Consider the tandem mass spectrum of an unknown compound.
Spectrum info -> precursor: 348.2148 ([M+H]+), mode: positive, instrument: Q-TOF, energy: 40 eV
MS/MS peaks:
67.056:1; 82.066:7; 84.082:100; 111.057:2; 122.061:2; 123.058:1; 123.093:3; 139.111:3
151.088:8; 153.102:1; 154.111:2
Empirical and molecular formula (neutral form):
C16H25N7O2
Structure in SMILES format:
CC(NC(=O)c1cn(C2CCNCC2)nn1)c1nc(C(C)(C)C)no1
